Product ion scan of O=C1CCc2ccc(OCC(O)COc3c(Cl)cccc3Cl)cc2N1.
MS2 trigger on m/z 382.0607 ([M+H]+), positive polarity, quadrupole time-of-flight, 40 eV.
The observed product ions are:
	MZ:122.061 relInt:0.15 annotation:C7H8NO+
	MZ:146.060 relInt:0.20 annotation:C9H8NO+
	MZ:147.068 relInt:0.13 annotation:C9H9NO+
	MZ:148.076 relInt:0.14 annotation:C9H10NO+
	MZ:163.063 relInt:0.19 annotation:C9H9NO2+
	MZ:164.071 relInt:0.19 annotation:C9H10NO2+
	MZ:174.092 relInt:1.00 annotation:C11H12NO+
	MZ:176.071 relInt:0.52 annotation:C10H10NO2+
	MZ:190.087 relInt:0.28 annotation:C11H12NO2+
	MZ:202.087 relInt:0.11 annotation:C12H12NO2+
	MZ:204.102 relInt:0.39 annotation:C12H14NO2+
	MZ:220.097 relInt:0.18 annotation:C12H14NO3+
Ion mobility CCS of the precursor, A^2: 194.8
